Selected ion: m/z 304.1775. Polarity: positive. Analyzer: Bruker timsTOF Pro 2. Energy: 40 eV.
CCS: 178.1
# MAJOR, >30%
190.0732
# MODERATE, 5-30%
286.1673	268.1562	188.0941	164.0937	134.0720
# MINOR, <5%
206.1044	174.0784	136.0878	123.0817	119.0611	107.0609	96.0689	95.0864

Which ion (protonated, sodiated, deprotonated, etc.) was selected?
[M+H]+
Molecular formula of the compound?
C15H21N5O2
2D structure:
Cn1ccnc1-c1cc(NC(=O)CC2(O)CCCCC2)[nH]n1
